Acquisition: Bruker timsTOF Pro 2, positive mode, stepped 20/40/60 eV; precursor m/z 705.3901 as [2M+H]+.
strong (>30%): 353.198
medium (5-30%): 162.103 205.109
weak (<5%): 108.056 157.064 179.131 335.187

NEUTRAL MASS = 352.1899
FORMULA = C20H24N4O2
FRAGMENTS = 353.198 C20H25N4O2+; 205.109 C10H13N4O+; 162.103 C9H12N3+
GROUPS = amide; alcohol; benzene ring; piperidine
NAME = 2-hydroxy-N-[1-(pyridazin-3-yl)piperidin-4-yl]-1,2,3,4-tetrahydronaphthalene-2-carboxamide
SMILES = O=C(NC1CCN(c2cccnn2)CC1)C1(O)CCc2ccccc2C1
